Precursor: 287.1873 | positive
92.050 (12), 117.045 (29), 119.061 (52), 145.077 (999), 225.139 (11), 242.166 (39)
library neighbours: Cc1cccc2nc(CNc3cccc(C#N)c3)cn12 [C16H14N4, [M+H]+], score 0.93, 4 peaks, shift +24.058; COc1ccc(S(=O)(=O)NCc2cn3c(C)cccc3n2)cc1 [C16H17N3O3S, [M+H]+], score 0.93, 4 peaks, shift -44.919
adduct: [M+H]+
candidate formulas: C8H24ClFN8 (+1.3 ppm), C16H22N4O (+2.3 ppm), C10H24F2N4O3 (-5.7 ppm), C15H26O5 (+7.0 ppm), C13H26N4OS (-9.5 ppm); 11 CHNOPSFCl formulas within 10 ppm
formula: C16H22N4O
fragments: 242.166 C15H20N3+, 145.077 C9H9N2+, 119.061 C7H7N2+
groups: amide; secondary amine; pyridine; imidazole
name: 1-[({5-methylimidazo[1,2-a]pyridin-2-yl}methyl)amino]cyclohexane-1-carboxamide
smiles: Cc1cccc2nc(CNC3(C(N)=O)CCCCC3)cn12
instrument: Bruker timsTOF Pro 2
collision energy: 40 eV
ccs: 168.5
